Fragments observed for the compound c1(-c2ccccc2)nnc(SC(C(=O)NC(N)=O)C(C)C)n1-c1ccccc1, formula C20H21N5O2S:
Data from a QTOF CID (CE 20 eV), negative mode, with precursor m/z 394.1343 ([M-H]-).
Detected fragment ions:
strong (>30%): 252.0603 [C14H10N3S-] 351.1285 [C19H19N4OS-]
medium (5-30%): 235.0995 262.1067 282.1107
weak (<5%): 326.1023
Ion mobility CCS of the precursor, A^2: 202.4
